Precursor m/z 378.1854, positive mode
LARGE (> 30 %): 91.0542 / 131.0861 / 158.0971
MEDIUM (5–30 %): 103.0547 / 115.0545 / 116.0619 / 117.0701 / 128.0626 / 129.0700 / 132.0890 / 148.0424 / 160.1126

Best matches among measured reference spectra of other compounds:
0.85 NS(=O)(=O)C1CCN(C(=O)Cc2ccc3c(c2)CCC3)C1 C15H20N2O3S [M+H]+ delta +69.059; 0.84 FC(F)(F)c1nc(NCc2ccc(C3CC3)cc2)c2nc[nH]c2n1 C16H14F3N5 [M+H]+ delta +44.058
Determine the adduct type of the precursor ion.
[M+H]+
What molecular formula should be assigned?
C19H27N3O3S
Exercise: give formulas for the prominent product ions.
158.0971 C11H12N+, 131.0861 C10H11+, 91.0542 C7H7+
Propose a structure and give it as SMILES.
CCS(=O)(=O)N1CCC(c2ccccc2)(c2nc(C(C)(C)C)no2)CC1
Which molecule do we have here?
4-(3-tert-butyl-1,2,4-oxadiazol-5-yl)-1-(ethanesulfonyl)-4-phenylpiperidine
MS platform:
Bruker timsTOF Pro 2
Which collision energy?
60 eV
CCS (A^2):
181.4
